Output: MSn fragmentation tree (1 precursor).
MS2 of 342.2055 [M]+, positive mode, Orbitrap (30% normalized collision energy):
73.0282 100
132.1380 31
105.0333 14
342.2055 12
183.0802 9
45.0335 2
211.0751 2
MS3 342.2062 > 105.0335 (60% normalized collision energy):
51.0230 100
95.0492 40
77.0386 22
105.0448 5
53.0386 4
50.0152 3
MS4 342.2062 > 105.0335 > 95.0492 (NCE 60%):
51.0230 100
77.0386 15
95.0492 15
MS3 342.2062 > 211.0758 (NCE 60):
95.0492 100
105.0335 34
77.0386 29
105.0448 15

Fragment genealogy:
C21H28NO3+ -(C14H23NO2)-> C7H5O+
C21H28NO3+ -(C7H17NO)-> C14H11O2+
FORMULA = C21H28NO3+
CLASS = Benzenoids > Benzene and substituted derivatives > Diphenylmethanes
NAME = Methylbenactyzium
SMILES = CC[N+](C)(CC)CCOC(=O)C(O)(c1ccccc1)c1ccccc1
